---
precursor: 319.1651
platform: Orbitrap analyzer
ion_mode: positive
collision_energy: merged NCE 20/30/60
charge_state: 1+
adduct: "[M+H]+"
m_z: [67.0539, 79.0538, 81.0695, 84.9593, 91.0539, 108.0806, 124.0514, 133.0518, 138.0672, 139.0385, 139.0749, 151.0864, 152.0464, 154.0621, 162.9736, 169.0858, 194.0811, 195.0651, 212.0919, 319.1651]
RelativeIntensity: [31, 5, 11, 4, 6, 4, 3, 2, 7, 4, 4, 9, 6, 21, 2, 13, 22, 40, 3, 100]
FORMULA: C17H22N2O4
SMILES: COc1cc(C(=O)NN=C2CC3CCC2C3)cc(OC)c1OC
